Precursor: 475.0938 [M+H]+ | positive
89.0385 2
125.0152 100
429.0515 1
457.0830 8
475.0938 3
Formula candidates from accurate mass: C19H20ClF5O6 (-0.7 ppm), C22H20Cl2N4O4 (+0.8 ppm), C20H24ClF5OS2 (-2.5 ppm), C21H14F4N6OS (-4.4 ppm), C16H25F6O3PS2 (-4.6 ppm); 239 CHNOPSFCl formulas within 5 ppm. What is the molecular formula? C22H20Cl2N4O4. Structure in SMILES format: Cn1c(=O)n(CCCO)c(=O)c2c1nc(Oc1cccc(Cl)c1)n2Cc1ccc(Cl)cc1. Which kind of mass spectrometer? Orbitrap ID-X. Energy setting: stepped or merged NCE 20/30/60.
